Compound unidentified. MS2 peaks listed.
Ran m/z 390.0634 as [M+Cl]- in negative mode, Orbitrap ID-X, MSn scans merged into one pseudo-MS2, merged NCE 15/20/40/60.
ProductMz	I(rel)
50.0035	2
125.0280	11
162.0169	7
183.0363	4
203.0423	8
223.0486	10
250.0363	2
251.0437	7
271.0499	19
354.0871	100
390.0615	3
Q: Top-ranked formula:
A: C16H13F4N3O2
Q: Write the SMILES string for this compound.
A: NC1(C(=O)Nc2ccc(Oc3ccc(C(F)(F)F)cn3)c(F)c2)CC1
